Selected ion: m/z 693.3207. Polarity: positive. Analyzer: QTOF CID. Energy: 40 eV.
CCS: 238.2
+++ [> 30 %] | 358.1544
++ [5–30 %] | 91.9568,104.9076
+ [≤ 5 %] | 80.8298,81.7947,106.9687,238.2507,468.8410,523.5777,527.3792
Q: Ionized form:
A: [2M+Na]+
Q: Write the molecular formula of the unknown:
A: C17H25N3O2S
Q: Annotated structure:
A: Cc1cccc2[nH]cc(CCNS(=O)(=O)N(C)C(C)C3CC3)c12
